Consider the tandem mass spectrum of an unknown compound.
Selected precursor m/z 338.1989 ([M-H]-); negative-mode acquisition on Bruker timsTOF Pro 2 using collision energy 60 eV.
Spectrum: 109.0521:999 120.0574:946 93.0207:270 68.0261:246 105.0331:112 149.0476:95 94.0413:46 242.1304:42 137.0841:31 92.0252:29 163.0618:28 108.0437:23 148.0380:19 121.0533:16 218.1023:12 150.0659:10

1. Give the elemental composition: C19H25N5O
2. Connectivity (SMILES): C1C(C(=O)NC2(c3nnc[nH]3)CCC2)CCCN1Cc1ccccc1
